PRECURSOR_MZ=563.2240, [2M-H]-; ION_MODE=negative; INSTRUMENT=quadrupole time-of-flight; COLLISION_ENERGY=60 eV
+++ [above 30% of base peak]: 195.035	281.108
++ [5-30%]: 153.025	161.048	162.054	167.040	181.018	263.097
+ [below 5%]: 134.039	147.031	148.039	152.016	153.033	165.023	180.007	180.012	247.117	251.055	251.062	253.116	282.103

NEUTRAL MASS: 282.1150
FORMULA: C12H18N4O2S
FRAGMENTS: 195.035 C7H7N4OS-, 181.018 C6H5N4OS-, 167.040 C6H7N4S-
RDBE: 6
SMILES: n1cnc(NCC(O)(CC)CC)c2c1SCC(=O)N2
